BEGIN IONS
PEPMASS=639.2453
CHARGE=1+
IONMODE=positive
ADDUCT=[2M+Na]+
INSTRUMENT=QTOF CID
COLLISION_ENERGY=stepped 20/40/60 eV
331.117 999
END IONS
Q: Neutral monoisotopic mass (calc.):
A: 308.1273
Q: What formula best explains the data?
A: C17H16N4O2
Q: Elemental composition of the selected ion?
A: C34H32N8NaO4+
Q: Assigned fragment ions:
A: 331.117 C17H16N4NaO2+
